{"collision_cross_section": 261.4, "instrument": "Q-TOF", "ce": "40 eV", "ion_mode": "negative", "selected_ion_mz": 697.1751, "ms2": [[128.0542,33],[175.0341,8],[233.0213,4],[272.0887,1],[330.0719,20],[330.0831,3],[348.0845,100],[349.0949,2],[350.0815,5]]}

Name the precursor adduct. [2M-H]-. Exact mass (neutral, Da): 349.0919. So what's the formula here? C16H19N3O2S2. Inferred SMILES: CC1(C)CN(C(=O)Nc2cc(-c3ccccc3)ns2)CCS1=O.
